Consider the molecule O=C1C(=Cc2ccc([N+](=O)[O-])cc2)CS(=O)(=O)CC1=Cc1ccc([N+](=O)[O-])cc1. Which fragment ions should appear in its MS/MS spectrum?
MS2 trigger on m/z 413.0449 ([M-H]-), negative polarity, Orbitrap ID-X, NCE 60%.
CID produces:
45.9930	100	NO2-
117.0343	15	C8H5O-
122.0245	29	C6H4NO2-
130.0422	9	C9H6O-
145.0293	21	C9H5O2-
160.0403	36	C9H6NO2-
318.0766	14	C19H12NO4-
333.0520	12	C18H9N2O5-
